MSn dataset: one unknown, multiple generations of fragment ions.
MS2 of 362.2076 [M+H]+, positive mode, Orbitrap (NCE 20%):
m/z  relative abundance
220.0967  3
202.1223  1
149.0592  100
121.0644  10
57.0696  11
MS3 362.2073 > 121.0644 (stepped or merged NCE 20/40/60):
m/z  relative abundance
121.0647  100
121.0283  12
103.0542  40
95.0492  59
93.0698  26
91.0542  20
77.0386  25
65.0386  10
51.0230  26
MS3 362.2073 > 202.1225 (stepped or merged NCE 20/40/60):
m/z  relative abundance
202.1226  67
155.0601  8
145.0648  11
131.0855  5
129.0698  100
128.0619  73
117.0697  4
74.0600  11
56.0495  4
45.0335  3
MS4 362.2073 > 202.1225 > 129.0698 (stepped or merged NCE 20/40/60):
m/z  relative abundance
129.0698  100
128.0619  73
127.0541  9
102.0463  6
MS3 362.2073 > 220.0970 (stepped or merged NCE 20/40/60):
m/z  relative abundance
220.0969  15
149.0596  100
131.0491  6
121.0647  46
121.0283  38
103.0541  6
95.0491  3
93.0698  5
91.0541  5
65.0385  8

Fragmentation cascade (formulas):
C19H28N3O4+ -(C11H19N3O3)-> C8H9O+
Formula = C19H27N3O4
Smiles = CCOc1ccccc1C(=O)N(C)Cc1nc(C(C)OCC(C)C)no1
